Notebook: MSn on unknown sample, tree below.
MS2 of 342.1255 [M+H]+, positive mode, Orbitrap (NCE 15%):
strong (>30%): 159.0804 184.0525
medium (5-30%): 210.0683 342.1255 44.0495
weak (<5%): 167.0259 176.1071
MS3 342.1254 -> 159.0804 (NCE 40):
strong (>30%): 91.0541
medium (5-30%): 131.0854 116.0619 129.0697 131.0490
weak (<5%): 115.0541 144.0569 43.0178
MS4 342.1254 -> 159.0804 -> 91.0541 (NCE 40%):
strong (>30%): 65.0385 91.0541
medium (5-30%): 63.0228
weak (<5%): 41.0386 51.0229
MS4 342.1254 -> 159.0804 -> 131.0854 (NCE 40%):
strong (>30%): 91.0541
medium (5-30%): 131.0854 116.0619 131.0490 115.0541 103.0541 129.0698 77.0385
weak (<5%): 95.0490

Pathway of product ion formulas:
C20H21ClNO2+ -(C9H10ClNO)-> C11H11O+ -(C4H4O)-> C7H7+
C20H21ClNO2+ -(C9H10ClNO)-> C11H11O+ -(CO)-> C10H11+
Formula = C20H20ClNO2
Smiles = CC(Cc1cc2ccccc2o1)NC(=O)CCc1cccc(Cl)c1
